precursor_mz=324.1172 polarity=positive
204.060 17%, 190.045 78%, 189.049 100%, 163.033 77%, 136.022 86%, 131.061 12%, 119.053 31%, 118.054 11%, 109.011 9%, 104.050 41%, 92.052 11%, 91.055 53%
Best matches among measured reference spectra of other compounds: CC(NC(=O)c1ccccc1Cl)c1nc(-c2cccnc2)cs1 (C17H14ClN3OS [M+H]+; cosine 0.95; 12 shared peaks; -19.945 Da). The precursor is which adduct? [M+H]+. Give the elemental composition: C18H17N3OS. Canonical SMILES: c1(C)cccc(C(=O)NC(C)c2nc(-c3cccnc3)cs2)c1. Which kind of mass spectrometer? Bruker timsTOF Pro 2. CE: 60 eV. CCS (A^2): 188.3.
